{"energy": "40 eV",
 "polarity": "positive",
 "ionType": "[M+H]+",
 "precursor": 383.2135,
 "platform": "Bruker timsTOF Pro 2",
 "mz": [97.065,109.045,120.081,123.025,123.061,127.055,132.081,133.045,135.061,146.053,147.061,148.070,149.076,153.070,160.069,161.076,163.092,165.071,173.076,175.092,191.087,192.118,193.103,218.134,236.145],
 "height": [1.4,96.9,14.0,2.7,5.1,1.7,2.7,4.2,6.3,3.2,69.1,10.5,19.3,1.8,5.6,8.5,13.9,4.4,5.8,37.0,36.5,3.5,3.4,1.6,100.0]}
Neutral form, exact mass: 382.2057. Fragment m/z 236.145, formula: C14H19FNO+. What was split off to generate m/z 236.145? C9H9NO. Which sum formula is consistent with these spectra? C23H27FN2O2. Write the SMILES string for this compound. CC(NCC1(c2ccc(F)cc2)CCOCC1)C(=O)N1CCc2ccccc21.
